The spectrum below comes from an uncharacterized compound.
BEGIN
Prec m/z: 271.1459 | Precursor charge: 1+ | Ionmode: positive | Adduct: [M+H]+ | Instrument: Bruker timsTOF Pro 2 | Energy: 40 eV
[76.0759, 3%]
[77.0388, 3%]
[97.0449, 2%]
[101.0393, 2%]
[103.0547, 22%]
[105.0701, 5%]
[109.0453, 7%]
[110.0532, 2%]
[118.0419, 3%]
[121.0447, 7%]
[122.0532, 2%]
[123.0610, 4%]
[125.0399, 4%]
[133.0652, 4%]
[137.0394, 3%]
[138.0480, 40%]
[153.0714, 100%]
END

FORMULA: C13H19FN2O3
SMILES: COc1ccc(C(C)NC(=O)NCC(C)O)cc1F
NAME: 1-[1-(3-fluoro-4-methoxyphenyl)ethyl]-3-[(2R)-2-hydroxypropyl]urea
